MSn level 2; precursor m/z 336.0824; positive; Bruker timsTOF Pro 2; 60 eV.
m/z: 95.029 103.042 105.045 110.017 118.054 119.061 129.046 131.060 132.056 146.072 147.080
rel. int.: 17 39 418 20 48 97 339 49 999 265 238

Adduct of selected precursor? [M+H]+
Formula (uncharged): C15H14FN3O3S
Deduced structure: CNc1ccc(C#N)cc1NS(=O)(=O)c1ccc(OC)c(F)c1
